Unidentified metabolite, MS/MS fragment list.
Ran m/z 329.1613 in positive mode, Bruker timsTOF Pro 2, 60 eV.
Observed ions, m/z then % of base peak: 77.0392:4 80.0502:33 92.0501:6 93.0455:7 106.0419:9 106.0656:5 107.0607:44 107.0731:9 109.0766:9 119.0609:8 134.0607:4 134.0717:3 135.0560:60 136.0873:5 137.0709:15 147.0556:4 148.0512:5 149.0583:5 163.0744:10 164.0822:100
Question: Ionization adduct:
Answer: [M+H]+
Question: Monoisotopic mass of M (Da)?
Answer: 328.1535
Question: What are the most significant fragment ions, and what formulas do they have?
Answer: 164.0822 C8H10N3O+; 163.0744 C10H11O2+; 137.0709 C7H9N2O+; 135.0560 C7H7N2O+; 107.0731 C7H9N+; 107.0607 C6H7N2+; 106.0419 C5H4N3+; 80.0502 C5H6N+
Question: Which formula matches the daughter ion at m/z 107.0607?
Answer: C6H7N2+
Question: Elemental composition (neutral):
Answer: C17H20N4O3
Question: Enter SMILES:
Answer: CCOc1ccccc1NC(=O)CN1CCc2n[nH]c(=O)cc2C1
